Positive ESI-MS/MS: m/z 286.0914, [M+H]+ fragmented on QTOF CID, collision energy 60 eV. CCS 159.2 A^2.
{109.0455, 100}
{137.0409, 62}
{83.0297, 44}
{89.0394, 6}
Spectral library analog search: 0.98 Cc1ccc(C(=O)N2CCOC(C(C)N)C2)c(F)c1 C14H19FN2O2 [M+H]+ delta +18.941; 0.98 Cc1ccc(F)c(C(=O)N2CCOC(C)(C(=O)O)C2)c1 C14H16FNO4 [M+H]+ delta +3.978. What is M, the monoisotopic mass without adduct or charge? 285.0835. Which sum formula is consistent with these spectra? C13H16FNO3S. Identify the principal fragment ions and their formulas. 109.0455 C7H6F+. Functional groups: amide; sulfone; benzene ring; aryl fluoride. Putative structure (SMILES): Cc1ccc(C(=O)NCC2CCCS2(=O)=O)c(F)c1.
